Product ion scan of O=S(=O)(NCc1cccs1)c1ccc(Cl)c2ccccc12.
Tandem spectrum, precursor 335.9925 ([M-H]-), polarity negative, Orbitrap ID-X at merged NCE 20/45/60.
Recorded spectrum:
Tall (over 30%) | 64.970, 82.996, 335.992
Medium (5 to 30%) | 63.962, 161.016, 173.968, 224.978
Short (up to 5%) | 272.030
